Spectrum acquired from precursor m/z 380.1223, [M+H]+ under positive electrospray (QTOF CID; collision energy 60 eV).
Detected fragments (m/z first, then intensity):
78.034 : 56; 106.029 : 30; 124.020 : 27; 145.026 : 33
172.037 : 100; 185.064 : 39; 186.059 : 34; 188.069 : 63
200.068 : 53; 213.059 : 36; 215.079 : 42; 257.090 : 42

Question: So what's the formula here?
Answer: C18H16F3N3O3
Question: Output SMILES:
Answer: O=C(O)c1ccc(C(=O)N2CCN(c3ccc(C(F)(F)F)cc3)CC2)cn1
